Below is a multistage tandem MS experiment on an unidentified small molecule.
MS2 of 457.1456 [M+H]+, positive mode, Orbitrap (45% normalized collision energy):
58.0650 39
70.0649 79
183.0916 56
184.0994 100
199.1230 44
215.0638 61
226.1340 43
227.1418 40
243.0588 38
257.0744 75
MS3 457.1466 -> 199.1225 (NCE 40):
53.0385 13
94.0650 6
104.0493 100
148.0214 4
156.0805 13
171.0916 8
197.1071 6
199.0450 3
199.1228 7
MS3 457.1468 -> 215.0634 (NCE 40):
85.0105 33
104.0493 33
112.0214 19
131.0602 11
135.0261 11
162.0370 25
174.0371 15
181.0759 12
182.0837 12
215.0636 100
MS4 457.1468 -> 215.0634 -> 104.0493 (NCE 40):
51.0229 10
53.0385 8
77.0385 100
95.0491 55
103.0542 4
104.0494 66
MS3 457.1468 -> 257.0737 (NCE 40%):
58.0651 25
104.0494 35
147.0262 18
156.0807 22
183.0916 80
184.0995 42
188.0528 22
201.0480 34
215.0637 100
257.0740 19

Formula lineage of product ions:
C23H26ClN4O2S+ -(C11H15ClN2O2)-> C12H11N2S+ -(C5H5NS)-> C7H6N+
C23H26ClN4O2S+ -(C9H13ClN2O)-> C14H13N2OS+
- Which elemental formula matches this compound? C23H25ClN4O2S
- Annotation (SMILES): COc1ccc(NC(=O)CSC2=NC3(CCN(C)CC3)N=C2c2ccccc2)cc1Cl
